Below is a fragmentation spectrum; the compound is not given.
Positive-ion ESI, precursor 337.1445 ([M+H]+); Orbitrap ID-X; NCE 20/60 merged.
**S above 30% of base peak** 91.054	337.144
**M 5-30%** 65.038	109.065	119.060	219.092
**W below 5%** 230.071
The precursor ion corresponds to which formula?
C22H17N4+
Identify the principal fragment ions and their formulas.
219.092 C15H11N2+, 119.060 C7H7N2+, 91.054 C7H7+
m/z 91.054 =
C7H7+
The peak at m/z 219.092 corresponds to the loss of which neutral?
C7H6N2
Formula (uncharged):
C22H16N4
Inferred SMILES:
Cc1ccc(-c2nnc(-n3cnc4ccccc43)c3ccccc23)cc1
